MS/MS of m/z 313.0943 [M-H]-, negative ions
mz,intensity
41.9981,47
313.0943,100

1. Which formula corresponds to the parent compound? C15H14N4O4
2. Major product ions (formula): 41.9981 CNO-
3. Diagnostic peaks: 41.9981 = cyanate
4. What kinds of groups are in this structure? amide; lactam; benzene ring
5. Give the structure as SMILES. O=C1CC2(CN1)CN(C(=O)c1ccc(-c3noc(=O)[nH]3)cc1)C2
6. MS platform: Orbitrap ID-X
7. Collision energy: stepped or merged NCE 20/45/60
